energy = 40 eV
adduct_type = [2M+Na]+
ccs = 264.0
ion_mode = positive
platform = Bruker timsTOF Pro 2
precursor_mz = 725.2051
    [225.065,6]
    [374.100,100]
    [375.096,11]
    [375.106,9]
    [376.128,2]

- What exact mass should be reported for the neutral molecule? 351.1075
- Formula: C16H21N3O2S2
